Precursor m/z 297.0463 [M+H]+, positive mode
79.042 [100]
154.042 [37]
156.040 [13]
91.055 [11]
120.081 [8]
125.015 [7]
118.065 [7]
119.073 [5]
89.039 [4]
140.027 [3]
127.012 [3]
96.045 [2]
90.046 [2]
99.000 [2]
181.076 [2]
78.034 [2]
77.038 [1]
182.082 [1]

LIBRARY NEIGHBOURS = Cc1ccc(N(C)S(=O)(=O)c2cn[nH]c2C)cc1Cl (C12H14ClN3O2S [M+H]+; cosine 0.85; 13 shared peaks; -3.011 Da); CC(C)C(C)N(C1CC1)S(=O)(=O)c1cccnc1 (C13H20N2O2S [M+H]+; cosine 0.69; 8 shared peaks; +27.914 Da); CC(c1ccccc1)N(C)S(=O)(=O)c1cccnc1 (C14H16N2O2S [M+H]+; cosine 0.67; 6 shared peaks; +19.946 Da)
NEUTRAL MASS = 296.0386
FORMULA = C13H13ClN2O2S
SMILES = c1ccncc1S(=O)(=O)N(C)c1ccc(C)c(Cl)c1
INSTRUMENT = Bruker timsTOF Pro 2
COLLISION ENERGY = 60 eV
CCS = 166.1
